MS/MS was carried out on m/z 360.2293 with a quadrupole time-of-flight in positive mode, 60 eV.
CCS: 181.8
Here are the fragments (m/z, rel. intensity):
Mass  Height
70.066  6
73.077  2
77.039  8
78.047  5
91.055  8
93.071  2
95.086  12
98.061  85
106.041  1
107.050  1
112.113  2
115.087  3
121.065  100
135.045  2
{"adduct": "[M+H]+", "formula": "C20H29N3O3", "smiles": "COc1ccc(C2(CNC(=O)NC3CC(=O)N(C)C3)CCCCC2)cc1", "name": "1-{[1-(4-methoxyphenyl)cyclohexyl]methyl}-3-(1-methyl-5-oxopyrrolidin-3-yl)urea"}
